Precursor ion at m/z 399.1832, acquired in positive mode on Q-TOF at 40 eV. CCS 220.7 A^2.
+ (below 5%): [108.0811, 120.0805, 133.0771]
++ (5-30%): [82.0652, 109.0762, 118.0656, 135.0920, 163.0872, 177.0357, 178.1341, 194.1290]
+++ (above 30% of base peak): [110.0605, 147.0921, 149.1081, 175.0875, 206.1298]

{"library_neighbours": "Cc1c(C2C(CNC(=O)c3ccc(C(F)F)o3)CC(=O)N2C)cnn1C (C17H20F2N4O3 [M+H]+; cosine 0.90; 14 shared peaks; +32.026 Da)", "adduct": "[M+H]+", "neutral_mass": "398.1754", "candidate_formulas": "C13H25ClF2N8O2 (+0.5 ppm), C21H23FN4O3 (+1.3 ppm), C18H27FN4O3S (-7.2 ppm); 101 CHNOPSFCl formulas within 10 ppm", "formula": "C21H23FN4O3", "fragments": "194.1290 C10H16N3O+, 147.0921 C9H11N2+, 135.0920 C8H11N2+, 118.0656 C8H8N+, 110.0605 C6H8NO+", "smiles": "Cc1ccc(F)c2oc(C(=O)NCC3CC(=O)N(C)C3c3cnn(C)c3C)cc12"}
